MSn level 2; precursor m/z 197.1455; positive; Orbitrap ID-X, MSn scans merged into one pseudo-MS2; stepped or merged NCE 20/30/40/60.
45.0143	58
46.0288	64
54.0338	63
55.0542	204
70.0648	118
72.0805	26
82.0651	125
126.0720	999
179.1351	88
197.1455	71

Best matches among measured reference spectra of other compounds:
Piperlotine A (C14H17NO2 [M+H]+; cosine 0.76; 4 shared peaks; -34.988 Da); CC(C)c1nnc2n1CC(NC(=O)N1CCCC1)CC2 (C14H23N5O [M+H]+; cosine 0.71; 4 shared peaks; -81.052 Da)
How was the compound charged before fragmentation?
[M+H-H2O]+
Provide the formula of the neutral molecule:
C9H19BN2O3
Which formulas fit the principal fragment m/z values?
179.1351 C9H16BN2O+; 126.0720 C5H9BNO2+; 82.0651 C5H8N+; 70.0648 C4H8N+; 55.0542 C4H7+
What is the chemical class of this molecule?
Carboxylic acids and derivatives / Amino acids, peptides, and analogues
Compound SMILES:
CC(C)C(N)C(=O)N1CCCC1B(O)O
Compound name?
Talabostat
